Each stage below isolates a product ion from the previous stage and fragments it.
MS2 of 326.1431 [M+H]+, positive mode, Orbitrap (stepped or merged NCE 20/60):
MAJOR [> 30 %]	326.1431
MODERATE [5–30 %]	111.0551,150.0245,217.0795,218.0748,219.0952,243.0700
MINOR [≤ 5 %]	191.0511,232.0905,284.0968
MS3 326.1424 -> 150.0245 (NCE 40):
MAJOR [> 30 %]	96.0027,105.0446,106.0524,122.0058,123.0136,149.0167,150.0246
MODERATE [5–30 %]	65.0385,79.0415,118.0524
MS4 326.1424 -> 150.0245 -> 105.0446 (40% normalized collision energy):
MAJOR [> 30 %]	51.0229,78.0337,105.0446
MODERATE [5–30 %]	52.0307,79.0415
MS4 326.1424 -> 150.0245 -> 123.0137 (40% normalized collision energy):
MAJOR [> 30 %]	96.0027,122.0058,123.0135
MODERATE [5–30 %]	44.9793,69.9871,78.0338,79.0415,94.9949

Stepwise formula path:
C17H20N5S+ -(C10H14N3)-> C7H6N2S+ -(CHS)-> C6H5N2+
C17H20N5S+ -(C10H14N3)-> C7H6N2S+ -(CHN)-> C6H5NS+
{"formula": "C17H19N5S", "smiles": "Cc1nc(NCc2cnccn2)c2c3c(sc2n1)CC(C)CC3"}
